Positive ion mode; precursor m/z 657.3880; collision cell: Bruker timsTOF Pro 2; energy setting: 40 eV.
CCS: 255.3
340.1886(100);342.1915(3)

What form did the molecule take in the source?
[2M+Na]+
Elemental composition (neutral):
C19H27NO3
Identify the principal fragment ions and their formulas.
340.1886 C19H27NNaO3+
